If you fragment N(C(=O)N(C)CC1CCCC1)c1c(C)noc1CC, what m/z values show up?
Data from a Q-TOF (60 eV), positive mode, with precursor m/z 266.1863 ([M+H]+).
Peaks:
strong (>30%): 83.086 [C6H11+]
medium (5-30%): 81.070 [C6H9+] 79.055 [C6H7+]
weak (<5%): 91.056 86.061 [C4H8NO+] 84.081 [C5H10N+] 77.040 [C6H5+]
Ion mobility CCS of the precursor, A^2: 164.5
